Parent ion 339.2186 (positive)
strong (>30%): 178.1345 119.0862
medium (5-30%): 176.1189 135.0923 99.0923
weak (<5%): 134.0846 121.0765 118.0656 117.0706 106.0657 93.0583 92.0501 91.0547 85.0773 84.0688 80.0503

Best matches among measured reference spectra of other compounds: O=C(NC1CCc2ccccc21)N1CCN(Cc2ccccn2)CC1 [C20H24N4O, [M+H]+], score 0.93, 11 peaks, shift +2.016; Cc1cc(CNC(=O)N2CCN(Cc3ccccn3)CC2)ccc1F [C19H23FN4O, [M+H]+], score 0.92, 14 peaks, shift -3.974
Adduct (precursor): [M+H]+
Possible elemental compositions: C12H28ClFN8 (+1.1 ppm), C20H26N4O (+2.0 ppm), C12H30N6O3S (+3.9 ppm), C13H23FN10 (+6.5 ppm), C13H31N4O4P (+9.0 ppm); 25 CHNOPSFCl formulas within 10 ppm
From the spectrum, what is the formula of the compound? C20H26N4O
Double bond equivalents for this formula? 10
Assigned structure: Cc1ccc(C(C)NC(=O)N2CCN(Cc3ccccn3)CC2)cc1
MS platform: Bruker timsTOF Pro 2
CE: 40 eV
CCS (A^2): 171.1
